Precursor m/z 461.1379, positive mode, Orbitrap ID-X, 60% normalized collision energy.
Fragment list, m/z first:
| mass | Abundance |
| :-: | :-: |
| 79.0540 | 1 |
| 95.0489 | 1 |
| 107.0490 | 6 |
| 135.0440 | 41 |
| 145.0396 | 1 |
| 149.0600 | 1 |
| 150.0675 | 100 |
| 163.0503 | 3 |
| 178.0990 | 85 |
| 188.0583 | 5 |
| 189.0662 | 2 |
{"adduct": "[M+H]+", "formula": "C22H24N2O7S", "smiles": "CCOc1cc(C(CS(C)(=O)=O)N2C(=O)c3cccc(NC(C)=O)c3C2=O)ccc1OC", "name": "Apremilast"}
